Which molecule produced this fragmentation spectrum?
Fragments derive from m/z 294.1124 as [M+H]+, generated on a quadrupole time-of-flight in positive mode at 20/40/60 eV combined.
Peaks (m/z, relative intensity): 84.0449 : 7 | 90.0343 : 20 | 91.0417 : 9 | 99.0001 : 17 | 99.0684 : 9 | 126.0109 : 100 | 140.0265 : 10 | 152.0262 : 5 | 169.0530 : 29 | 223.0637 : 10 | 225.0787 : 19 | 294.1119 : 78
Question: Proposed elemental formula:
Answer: C13H16ClN5O
Question: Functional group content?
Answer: tertiary amine; pyridine; morpholine; aryl chloride
Question: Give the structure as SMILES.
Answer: Clc1ccc(CN2CCOC(Cn3ccnn3)C2)nc1
Question: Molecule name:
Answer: 4-[(5-chloropyridin-2-yl)methyl]-2-[(1H-1,2,3-triazol-1-yl)methyl]morpholine
